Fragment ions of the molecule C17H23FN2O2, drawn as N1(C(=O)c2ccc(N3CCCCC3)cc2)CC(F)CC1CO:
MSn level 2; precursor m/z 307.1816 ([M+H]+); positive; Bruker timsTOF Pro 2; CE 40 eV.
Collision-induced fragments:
{"mz": [120.045,132.045,146.061,160.112,188.108,251.120,307.182], "h": [5,5,3,7,100,12,15]}
Collision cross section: 175.7
